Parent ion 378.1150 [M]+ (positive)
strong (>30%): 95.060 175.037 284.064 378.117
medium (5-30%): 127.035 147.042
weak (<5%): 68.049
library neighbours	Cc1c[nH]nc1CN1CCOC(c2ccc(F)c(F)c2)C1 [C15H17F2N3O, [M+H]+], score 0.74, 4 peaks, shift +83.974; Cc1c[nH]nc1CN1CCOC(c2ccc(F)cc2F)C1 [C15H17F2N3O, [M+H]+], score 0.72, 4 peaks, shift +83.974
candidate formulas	C11H20FN8O2PS (+1.0 ppm), C15H21F3N4S2 (-1.1 ppm), C20H18N4O2S (+1.3 ppm), C17H16F2N4O4 (+4.2 ppm), C15H24ClF4O2P (+4.5 ppm); 69 CHNOPSFCl formulas within 5 ppm
formula	C20H18N4O2S
fragments	147.042 C7H5N3O+; 95.060 C5H7N2+
rdbe	14
instrument	Orbitrap ID-X
collision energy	merged NCE 20/30/60
